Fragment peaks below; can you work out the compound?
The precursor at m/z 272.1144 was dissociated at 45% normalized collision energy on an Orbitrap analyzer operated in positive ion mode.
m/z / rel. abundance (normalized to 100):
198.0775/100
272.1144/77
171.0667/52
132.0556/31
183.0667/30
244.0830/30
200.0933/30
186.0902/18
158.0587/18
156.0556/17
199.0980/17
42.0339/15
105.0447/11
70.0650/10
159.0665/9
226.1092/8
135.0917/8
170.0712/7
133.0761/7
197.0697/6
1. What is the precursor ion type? [M+H]+
2. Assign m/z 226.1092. C12H12N5+
3. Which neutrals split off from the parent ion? C2H4 (ethylene) to 244.0830; CH2O2 (formic acid (or H2O + CO)) to 226.1092
4. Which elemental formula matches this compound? C13H13N5O2
5. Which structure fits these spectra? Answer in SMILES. c1nn(CC)c(C)c1-c1ccnc2cc(C(=O)O)nn12
